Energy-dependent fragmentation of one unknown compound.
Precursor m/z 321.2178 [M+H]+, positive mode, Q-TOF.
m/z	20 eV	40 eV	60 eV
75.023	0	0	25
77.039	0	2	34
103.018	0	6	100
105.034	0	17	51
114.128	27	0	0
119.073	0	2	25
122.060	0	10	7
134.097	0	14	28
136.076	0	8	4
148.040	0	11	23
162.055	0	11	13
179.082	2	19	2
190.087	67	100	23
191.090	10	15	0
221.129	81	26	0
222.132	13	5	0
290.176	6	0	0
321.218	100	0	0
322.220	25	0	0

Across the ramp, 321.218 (C18H29N2O3+) is the base peak at the low end and 103.018 (C7H3O+) at the high end.
Elemental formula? C18H28N2O3. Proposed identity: N1-(1-hydroxy-3,3-dimethylbutan-2-yl)-N1-methyl-N4-(propan-2-yl)benzene-1,4-dicarboxamide. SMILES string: CC(C)NC(=O)c1ccc(C(=O)N(C)C(CO)C(C)(C)C)cc1.
